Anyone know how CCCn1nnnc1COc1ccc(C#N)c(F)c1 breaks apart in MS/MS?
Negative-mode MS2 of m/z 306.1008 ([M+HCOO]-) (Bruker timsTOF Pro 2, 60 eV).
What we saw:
88.019 3 C6H2N-
89.002 8 C6HO-
116.013 12 C7H2NO-
136.020 100 C7H3FNO-
CCS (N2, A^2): 167.0
